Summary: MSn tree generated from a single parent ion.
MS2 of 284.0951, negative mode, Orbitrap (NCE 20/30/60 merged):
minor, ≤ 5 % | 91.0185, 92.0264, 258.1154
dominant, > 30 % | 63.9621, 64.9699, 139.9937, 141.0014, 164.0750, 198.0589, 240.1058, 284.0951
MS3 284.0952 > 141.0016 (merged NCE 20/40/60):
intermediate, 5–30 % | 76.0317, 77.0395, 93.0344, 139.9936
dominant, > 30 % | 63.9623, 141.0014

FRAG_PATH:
C13H18NO4S- -(C7H13NO2)-> C6H5O2S-
Note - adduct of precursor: [M-H]-
Determine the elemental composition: C13H19NO4S
Which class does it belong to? Benzenesulfonamides
Putative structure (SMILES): O=S(=O)(c1ccc(C(=O)O)cc1)N(CCC)CCC
Common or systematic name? probenecid
